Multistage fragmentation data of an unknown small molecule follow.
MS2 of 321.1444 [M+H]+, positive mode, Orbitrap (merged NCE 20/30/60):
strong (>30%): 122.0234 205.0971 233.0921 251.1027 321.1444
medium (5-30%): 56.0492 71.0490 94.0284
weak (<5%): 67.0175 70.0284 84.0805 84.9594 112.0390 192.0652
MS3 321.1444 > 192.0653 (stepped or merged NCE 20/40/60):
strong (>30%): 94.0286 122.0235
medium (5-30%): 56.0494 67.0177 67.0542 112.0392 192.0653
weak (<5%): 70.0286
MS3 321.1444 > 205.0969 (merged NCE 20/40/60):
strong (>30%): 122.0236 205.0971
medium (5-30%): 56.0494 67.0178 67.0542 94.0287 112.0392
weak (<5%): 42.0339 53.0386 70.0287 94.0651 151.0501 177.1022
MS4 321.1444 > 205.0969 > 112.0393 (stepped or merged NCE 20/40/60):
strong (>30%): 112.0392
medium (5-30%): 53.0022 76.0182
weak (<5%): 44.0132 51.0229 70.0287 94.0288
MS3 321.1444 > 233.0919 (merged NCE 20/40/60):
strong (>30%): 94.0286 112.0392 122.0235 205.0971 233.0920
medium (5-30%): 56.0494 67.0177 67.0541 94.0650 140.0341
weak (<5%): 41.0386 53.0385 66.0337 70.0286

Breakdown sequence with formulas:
C16H21N2O5+ -(C6H11NO2)-> C10H10NO3+
C16H21N2O5+ -(C5H8O3)-> C11H13N2O2+ -(C6H7N)-> C5H6NO2+
C16H21N2O5+ -(C4H8O2)-> C12H13N2O3+
- What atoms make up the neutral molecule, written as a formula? C16H20N2O5
- Structure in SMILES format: O=C(O)C1CCCN(C(=O)c2ccnc(OC3CCOC3)c2)C1
